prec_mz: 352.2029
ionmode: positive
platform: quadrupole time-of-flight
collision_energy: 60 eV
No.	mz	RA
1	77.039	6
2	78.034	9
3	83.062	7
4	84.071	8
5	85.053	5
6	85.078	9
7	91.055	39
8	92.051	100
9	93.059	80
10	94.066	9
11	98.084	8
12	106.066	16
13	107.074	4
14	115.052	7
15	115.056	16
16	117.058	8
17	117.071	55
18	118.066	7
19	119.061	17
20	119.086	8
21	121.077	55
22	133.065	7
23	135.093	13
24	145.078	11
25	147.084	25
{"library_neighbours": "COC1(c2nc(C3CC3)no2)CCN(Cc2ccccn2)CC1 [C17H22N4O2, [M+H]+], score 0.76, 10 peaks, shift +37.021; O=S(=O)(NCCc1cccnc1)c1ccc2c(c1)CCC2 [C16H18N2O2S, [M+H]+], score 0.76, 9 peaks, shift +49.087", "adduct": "[M+H]+", "candidate_formulas": "C21H25N3O2 (+2.7 ppm), C13H26F5N3O2 (+3.1 ppm), C18H26F5N (-8.3 ppm); 31 CHNOPSFCl formulas within 10 ppm", "formula": "C21H25N3O2", "precursor_ion": "C21H26N3O2+", "fragments": "121.077 C7H9N2+; 117.071 C9H9+; 93.059 C6H7N+; 92.051 C6H6N+; 91.055 C7H7+", "smiles": "O=C(COc1ccc2c(c1)CCC2)N1CCN(Cc2ccccn2)CC1"}
